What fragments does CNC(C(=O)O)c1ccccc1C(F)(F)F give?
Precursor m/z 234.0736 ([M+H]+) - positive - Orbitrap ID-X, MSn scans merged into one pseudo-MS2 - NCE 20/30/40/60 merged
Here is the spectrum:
S (above 30% of base peak): 168.062 / 188.068 | M (5-30%): 107.029 / 127.035 / 141.051 / 146.060 / 149.063 / 155.030 / 194.061 / 234.074 | W (below 5%): 91.054 / 101.020 / 116.049 / 134.040 / 148.056 / 150.071
